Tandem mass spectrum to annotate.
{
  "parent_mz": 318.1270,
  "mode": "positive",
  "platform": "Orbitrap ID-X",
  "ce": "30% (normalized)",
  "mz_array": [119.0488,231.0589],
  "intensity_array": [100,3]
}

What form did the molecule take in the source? [M+H]+. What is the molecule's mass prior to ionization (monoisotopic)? 317.1198. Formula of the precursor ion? C16H20N3O2S+. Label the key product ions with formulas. 231.0589 C12H11N2OS+; 119.0488 C8H7O+. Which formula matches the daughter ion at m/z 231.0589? C12H11N2OS+. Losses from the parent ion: C4H9NO (morpholine) to 231.0589. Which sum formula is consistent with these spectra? C16H19N3O2S. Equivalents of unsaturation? 9. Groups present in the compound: amide; tertiary amine; benzene ring; morpholine; thiazole. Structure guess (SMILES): Cc1cccc(C(=O)Nc2ncc(CN3CCOCC3)s2)c1. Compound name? 3-methyl-N-[5-(4-morpholinylmethyl)-1,3-thiazol-2-yl]benzamide.
